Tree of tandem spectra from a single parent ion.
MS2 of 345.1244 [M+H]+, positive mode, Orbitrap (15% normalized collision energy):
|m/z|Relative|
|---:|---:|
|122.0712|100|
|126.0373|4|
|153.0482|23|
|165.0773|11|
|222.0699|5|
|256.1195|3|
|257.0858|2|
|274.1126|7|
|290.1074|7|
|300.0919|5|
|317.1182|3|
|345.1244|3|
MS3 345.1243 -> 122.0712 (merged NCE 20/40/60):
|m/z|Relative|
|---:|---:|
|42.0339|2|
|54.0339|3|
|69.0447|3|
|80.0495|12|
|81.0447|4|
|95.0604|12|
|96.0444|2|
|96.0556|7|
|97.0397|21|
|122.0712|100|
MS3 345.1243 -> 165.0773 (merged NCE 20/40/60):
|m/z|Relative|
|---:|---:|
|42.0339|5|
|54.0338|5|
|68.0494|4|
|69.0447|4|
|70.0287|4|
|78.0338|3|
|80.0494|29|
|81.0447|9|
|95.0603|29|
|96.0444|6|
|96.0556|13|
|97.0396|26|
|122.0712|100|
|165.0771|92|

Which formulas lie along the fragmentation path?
C14H17N8OS+ -(C8H9N5OS)-> C6H8N3+
C14H17N8OS+ -(C7H8N4S)-> C7H9N4O+
Based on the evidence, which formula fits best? C14H16N8OS. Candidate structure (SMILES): Cc1sc(-n2cnnn2)c(C(=O)NCCNc2ncccn2)c1C.
